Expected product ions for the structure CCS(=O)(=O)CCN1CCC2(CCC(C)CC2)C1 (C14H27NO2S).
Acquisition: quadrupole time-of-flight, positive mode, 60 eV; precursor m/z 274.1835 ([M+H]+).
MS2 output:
67.0547 (233)
77.0391 (97)
79.0547 (327)
81.0703 (1000)
93.0705 (201)
95.0864 (392)
96.0817 (112)
109.1022 (74)
123.1177 (130)
152.1441 (103)
166.1599 (390)
